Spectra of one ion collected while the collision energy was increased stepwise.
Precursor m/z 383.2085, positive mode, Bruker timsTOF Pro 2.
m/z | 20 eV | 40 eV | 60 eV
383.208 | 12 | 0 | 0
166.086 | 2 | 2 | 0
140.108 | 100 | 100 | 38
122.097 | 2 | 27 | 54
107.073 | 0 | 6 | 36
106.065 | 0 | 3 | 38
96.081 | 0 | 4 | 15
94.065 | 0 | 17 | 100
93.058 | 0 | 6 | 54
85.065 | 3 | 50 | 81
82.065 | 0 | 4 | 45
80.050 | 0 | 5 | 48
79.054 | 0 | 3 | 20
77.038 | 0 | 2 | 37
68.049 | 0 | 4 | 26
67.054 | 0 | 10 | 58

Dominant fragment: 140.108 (C8H14NO+) at low energy, 94.065 (C6H8N+) at high energy.
Adduct: [M+H]+
Fragments: 140.108 C8H14NO+, 122.097 C8H12N+, 107.073 C7H9N+, 106.065 C7H8N+, 96.081 C6H10N+, 94.065 C6H8N+, 93.058 C6H7N+, 85.065 C5H9O+
Formula: C21H26N4O3
Smiles: C#CCN(CC1CCCO1)C(=O)NCCc1ccc(-c2nc(CC)no2)cc1
